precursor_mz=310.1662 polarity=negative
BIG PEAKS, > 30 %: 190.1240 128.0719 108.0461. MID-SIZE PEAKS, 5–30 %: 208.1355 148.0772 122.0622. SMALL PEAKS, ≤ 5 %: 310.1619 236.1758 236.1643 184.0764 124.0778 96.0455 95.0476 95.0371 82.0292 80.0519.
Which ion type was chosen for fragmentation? [M-H]-. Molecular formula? C16H25NO5. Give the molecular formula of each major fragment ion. 208.1355 C12H18NO2-, 190.1240 C12H16NO-, 148.0772 C9H10NO-, 128.0719 C6H10NO2-, 122.0622 C7H8NO-, 108.0461 C6H6NO-, 96.0455 C5H6NO-, 82.0292 C4H4NO-. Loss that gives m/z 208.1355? C4H6O3. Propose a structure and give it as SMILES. CCOC1CC1C(=O)N1CCC(C2OCCC2C(=O)O)CC1. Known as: (2S)-2-[1-(2-ethoxycyclopropanecarbonyl)piperidin-4-yl]oxolane-3-carboxylic acid. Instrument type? Bruker timsTOF Pro 2. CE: 40 eV. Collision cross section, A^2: 177.1.
